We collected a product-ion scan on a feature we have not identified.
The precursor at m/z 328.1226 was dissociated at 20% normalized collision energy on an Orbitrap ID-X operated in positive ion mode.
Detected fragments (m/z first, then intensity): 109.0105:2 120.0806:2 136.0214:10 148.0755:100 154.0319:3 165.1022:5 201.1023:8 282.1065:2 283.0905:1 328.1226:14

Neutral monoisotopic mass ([M+H]+): 328.1226 - 1.0073 = 327.1153 Da
23 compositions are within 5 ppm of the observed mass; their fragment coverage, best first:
C16H17N5OS -0.2 ppm, 100%
C13H18FN5O2S -3.7 ppm, 100%
C8H19ClFN9S -1.1 ppm, 91%
C15H19ClFN3O2 +1.0 ppm, 89%
C14H19FN3O3P +1.6 ppm, 89%
Coverage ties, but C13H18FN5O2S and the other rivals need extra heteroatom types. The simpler C16H17N5OS is right (-0.2 ppm; RDBE 11).
Top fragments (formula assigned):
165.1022 C9H13N2O+, loss of C7H5N3S
148.0755 C9H10NO+, loss of C7H8N4S
Product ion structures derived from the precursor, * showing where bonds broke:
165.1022 *NC(=O)c1cccc(N(C)C)c1
148.0755 *C(=O)c1cccc(N(C)C)c1
Record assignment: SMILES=CN(C)c1cccc(C(=O)NCc2cn(-c3ccsc3)nn2)c1; formula=C16H17N5OS
